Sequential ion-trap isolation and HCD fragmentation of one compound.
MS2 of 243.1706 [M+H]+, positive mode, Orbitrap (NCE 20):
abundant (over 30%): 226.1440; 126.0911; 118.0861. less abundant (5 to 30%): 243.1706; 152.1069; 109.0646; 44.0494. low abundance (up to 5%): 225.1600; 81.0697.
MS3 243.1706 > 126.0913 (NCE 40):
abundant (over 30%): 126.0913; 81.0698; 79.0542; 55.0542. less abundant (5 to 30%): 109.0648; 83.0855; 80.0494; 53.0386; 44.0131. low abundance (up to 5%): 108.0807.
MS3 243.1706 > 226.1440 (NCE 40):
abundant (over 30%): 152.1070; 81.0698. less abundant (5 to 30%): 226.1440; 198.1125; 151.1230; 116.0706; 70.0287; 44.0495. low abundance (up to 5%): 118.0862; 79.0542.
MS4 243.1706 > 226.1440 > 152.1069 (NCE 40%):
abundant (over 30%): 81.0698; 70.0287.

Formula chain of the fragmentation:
C12H23N2O3+ -(C5H11NO2)-> C7H12NO+
C12H23N2O3+ -(H3N)-> C12H20NO3+ -(C3H6O2)-> C9H14NO+
Which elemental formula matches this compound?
C12H22N2O3
What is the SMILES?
CCOC(=O)C(C)NC(=O)C1CCCC1CN
